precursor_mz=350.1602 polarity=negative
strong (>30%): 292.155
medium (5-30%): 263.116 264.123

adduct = [M-H]-
neutral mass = 351.1682
formula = C18H25NO6
groups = carboxylic acid; amide; benzene ring
smiles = CCOc1cc(C(=O)N(C)CC2CCCCO2)ccc1OCC(=O)O
instrument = Orbitrap ID-X
collision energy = NCE 30%
